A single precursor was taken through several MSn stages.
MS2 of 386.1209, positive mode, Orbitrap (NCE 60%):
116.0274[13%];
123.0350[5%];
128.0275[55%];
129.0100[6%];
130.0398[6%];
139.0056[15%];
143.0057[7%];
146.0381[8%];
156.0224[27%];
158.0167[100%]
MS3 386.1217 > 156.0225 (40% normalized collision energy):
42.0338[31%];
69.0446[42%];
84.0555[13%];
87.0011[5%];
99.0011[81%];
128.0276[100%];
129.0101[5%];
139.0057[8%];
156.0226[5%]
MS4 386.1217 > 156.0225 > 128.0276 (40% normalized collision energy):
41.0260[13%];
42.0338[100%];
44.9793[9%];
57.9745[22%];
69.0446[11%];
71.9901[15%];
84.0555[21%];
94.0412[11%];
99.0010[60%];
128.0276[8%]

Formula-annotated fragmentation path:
C16H22ClFN5OS+ -(C11H16ClFN2)-> C5H6N3OS+ -(CO)-> C4H6N3S+
Q: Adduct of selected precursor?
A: [M+H]+
Q: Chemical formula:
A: C16H21ClFN5OS
Q: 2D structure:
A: Cc1nnc(SCC(=O)NC(C)(C)C)n1NCc1c(F)cccc1Cl
